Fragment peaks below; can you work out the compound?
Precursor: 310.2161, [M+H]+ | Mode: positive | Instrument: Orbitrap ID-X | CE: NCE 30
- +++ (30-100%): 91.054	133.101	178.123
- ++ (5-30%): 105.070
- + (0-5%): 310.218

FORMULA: C21H27NO
SMILES: C(C)(C)C(C(=O)NC(c1ccccc1)C(C)C)c1ccccc1
NAME: 3-methyl-N-(2-methyl-1-phenylpropyl)-2-phenylbutanamide
